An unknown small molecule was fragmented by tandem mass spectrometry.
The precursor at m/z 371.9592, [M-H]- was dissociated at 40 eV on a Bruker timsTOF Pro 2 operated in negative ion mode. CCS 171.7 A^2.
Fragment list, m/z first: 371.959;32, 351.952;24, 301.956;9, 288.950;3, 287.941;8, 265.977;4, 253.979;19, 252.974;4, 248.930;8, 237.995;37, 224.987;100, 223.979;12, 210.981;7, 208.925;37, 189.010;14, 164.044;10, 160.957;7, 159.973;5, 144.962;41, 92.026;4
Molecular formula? C11H8Cl2F3N3O2S. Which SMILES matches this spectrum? O=S(=O)(Nc1ccn(CC(F)(F)F)n1)c1cccc(Cl)c1Cl.
